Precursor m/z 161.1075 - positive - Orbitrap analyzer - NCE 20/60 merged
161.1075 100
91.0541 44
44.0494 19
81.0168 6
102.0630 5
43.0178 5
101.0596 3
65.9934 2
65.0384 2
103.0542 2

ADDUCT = [M+H]+
NEUTRAL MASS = 160.1000
FORMULA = C10H12N2
FRAGMENTS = 91.0541 C7H7+, 44.0494 C2H6N+
CLASS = Benzenoids / Benzene and substituted derivatives
SMILES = c1ccc(CC2=NCCN2)cc1
